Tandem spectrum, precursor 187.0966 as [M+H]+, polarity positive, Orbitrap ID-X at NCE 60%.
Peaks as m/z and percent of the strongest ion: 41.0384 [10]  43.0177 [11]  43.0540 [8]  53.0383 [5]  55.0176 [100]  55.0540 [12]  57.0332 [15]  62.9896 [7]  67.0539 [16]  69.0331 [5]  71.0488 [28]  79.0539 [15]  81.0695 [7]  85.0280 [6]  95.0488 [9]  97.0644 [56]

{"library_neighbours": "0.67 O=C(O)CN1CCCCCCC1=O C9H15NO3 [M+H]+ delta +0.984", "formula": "C9H14O4", "fragments": "97.0644 C6H9O+; 79.0539 C6H7+; 71.0488 C4H7O+; 67.0539 C5H7+; 55.0176 C3H3O+", "smiles": "O=C(O)C1CCC(C2CCCO2)O1"}
